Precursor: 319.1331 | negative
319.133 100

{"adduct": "[M-H]-", "neutral_mass": "320.1404", "candidate_formulas": "C16H21ClN4O (0.0 ppm), C15H21N4O2P (+0.5 ppm), C13H24N2O5S (-0.7 ppm), C16H20F4O2 (+1.4 ppm), C9H18ClFN10 (+4.8 ppm); 22 CHNOPSFCl formulas within 5 ppm", "formula": "C16H21ClN4O", "instrument": "Orbitrap ID-X", "collision_energy": "NCE 20"}
